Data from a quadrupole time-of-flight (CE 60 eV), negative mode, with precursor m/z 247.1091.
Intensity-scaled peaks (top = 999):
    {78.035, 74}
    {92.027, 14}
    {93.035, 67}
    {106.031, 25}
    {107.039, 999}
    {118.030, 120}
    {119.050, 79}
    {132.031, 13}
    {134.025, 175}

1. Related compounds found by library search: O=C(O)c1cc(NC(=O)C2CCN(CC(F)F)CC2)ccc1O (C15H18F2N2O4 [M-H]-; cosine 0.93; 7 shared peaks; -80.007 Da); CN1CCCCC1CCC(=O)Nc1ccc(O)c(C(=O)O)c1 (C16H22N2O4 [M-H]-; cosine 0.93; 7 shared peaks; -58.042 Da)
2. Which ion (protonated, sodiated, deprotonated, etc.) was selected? [M-H]-
3. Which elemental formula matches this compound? C13H16N2O3
4. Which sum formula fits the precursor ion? C13H15N2O3-
5. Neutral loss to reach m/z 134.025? C6H11NO
6. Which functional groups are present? amide; phenol; benzene ring
7. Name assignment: N-cyclopropyl-2-hydroxy-5-propanamidobenzamide
8. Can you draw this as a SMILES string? c1cc(NC(=O)CC)cc(C(=O)NC2CC2)c1O
